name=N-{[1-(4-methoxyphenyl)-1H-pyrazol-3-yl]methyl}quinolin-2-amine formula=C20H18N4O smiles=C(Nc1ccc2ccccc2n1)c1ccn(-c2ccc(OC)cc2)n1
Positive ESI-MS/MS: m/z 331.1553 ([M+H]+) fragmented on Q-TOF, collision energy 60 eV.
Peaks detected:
<mz_values>187.0872 172.0630 171.0558 156.0687 155.0608 145.0544 144.0681 143.0610 132.0451 129.0578 117.0580 77.0394</mz_values>
<intensity_values>262 380 686 658 373 396 532 999 401 546 514 219</intensity_values>
<ion>"C11H11N2O+" "C10H8N2O+" "C10H7N2O+" "C10H8N2+" "C10H7N2+" "" "C9H8N2+" "C9H7N2+" "" "C9H7N+" "" "C6H5+"</ion>
